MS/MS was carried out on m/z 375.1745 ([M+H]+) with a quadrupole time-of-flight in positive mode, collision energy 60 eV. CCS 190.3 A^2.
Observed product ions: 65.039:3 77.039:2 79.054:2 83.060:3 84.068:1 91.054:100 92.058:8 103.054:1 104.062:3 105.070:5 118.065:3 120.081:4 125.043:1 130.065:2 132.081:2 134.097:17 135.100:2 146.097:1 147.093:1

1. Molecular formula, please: C20H26N2O3S
2. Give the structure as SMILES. O=S(=O)(c1cc(C)c(C)cc1OC)N1CCN(Cc2ccccc2)CC1
